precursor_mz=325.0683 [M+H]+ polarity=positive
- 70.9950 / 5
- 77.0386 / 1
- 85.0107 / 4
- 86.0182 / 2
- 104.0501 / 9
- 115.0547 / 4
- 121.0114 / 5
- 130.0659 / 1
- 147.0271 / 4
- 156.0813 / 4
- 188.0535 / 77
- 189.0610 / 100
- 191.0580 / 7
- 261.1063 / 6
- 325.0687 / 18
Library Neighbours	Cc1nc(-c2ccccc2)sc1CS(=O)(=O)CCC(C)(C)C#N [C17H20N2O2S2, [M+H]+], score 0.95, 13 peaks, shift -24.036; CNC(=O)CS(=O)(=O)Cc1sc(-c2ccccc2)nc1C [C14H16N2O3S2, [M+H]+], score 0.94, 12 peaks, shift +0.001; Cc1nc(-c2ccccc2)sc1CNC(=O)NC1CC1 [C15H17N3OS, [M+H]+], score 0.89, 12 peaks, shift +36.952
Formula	C14H16N2O3S2
Fragments	189.0610 C11H11NS+, 188.0535 C11H10NS+
Smiles	Cc1nc(-c2ccccc2)sc1CS(=O)(=O)C(C)C(N)=O
Instrument	Bruker timsTOF Pro 2
Collision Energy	20/40/60 eV combined
Ccs	173.2
